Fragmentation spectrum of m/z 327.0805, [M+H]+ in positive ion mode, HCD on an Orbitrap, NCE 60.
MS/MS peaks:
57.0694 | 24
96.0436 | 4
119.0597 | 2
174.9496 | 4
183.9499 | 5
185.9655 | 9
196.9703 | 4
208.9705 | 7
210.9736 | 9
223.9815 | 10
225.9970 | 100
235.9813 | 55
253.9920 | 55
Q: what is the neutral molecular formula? C13H19BrN4O. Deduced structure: C1C(C(=O)NC(C)(C)C)CCN1c1ncc(Br)cn1.
